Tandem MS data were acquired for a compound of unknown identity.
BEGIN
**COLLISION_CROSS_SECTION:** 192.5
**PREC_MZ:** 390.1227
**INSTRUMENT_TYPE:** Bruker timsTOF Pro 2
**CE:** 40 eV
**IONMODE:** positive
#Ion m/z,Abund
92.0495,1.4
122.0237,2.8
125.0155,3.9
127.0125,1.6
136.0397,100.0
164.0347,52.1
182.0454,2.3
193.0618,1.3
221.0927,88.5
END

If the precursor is [M+H]+, then M = 390.1227 - 1.0073 = 389.1154 Da.
Mass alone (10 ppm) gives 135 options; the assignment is C19H20ClN3O4, error +3.1 ppm, RDBE 11.
Reading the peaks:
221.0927 C11H13N2O3+, loss of C8H8ClNO
164.0347 C8H6NO3+, loss of C11H15ClN2O
136.0397 C7H6NO2+, loss of C12H15ClN2O2
125.0155 C7H6Cl+, loss of C12H15N3O4; chlorobenzyl
Substructures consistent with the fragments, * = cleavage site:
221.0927 *CN(CC)C(=O)c1cccc(C(=O)OC)n1
164.0347 *C(=O)c1cccc(C(=O)OC)n1
136.0397 *c1cccc(C(=O)OC)n1
125.0155 *Cc1ccc(Cl)cc1
Record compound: methyl 6-[({[(4-chlorophenyl)methyl]carbamoyl}methyl)(ethyl)carbamoyl]pyridine-2-carboxylate [C19H20ClN3O4] CCN(CC(=O)NCc1ccc(Cl)cc1)C(=O)c1cccc(C(=O)OC)n1
